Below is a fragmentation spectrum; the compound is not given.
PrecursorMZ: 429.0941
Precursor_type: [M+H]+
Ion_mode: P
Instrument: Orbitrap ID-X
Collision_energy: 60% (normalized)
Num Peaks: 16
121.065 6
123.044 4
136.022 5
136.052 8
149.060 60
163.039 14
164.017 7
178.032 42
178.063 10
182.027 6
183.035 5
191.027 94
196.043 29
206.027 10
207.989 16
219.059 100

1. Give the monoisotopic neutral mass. 428.0864
2. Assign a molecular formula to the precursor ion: C21H21N2O4S2+
3. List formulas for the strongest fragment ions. 219.059 C11H11N2OS+, 191.027 C9H7N2OS+, 149.060 C9H9O2+
4. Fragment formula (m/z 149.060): C9H9O2+
5. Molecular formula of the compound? C21H20N2O4S2
6. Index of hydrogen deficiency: 13
7. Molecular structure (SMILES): CCn1c(SCC(=O)c2ccc3c(c2)OCCO3)nc2sc3c(c2c1=O)CCC3
